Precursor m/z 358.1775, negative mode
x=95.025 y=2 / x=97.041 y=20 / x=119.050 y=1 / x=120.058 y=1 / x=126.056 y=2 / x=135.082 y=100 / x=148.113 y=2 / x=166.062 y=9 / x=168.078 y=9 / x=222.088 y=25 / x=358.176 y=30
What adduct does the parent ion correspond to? [M-H]-
What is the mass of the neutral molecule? 359.1845
Composition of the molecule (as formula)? C19H25N3O4
Formula, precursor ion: C19H24N3O4-
Which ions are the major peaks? 222.088 C10H12N3O3-, 135.082 C9H11O-, 97.041 C4H5N2O-
2D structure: N(C)(CC(=O)Nc1cc(C)on1)C(=O)C(C)Oc1cccc(C(C)C)c1
Which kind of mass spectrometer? Bruker timsTOF Pro 2
Collision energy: 20 eV
Collision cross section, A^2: 189.8
